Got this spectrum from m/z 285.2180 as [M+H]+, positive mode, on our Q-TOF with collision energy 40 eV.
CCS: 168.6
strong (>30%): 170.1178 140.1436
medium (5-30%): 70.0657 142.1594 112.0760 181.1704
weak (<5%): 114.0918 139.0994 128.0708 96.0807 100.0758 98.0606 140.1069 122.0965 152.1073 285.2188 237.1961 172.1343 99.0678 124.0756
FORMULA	C15H28N2O3
SMILES	CC(C)(C)CN1CCCC(N2CCOCC2CO)C1=O
